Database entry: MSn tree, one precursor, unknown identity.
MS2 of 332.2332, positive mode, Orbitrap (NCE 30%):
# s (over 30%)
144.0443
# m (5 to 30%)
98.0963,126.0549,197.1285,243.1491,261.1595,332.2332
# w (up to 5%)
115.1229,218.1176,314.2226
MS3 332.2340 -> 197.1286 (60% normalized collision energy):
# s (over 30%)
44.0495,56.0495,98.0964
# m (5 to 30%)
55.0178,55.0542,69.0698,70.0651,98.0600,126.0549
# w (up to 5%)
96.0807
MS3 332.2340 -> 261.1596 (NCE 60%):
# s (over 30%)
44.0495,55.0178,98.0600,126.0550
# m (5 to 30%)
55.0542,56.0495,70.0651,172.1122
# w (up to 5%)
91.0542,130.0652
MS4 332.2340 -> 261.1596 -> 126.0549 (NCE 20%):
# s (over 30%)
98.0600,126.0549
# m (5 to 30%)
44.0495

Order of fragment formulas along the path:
C19H30N3O2+ -(C9H13N)-> C10H17N2O2+
C19H30N3O2+ -(C4H9N)-> C15H21N2O2+ -(C9H13N)-> C6H8NO2+
1. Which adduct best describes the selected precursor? [M+H]+
2. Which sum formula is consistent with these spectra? C19H29N3O2
3. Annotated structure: CC(C)c1ccc(NC(=O)CCC(=O)NCCN2CCCC2)cc1
